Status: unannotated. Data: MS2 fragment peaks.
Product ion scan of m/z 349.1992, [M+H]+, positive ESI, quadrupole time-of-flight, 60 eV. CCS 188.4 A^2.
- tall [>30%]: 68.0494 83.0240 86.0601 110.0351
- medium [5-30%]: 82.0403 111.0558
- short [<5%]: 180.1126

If [M+H]+ is correct, the neutral compound is 349.1992 - 1.0073 = 348.1919 Da.
formula_candidates=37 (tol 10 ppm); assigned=C16H24N6O3; error=+2.7 ppm; rdbe=8
Reading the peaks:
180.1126 C9H14N3O+, loss of C7H11N3O2
111.0558 C5H7N2O+, loss of C11H18N4O2
110.0351 C4H4N3O+, loss of C12H21N3O2
86.0601 C4H8NO+, loss of C12H17N5O2
83.0240 C3H3N2O+, loss of C13H22N4O2
82.0403 C3H4N3+, loss of C13H21N3O3
68.0494 C4H6N+, loss of C12H19N5O3
Structural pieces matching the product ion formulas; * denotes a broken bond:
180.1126 *C(=O)Nc1ccn(CCC(C)C)n1
111.0558 *CC(*)c1nc(C)no1
110.0351 *C(=O)Nc1ccn(*)n1
86.0601 *C1CC(O)CN1*
The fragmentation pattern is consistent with Cc1noc(C2CC(O)CN2C(=O)Nc2ccn(CCC(C)C)n2)n1, formula C16H24N6O3.
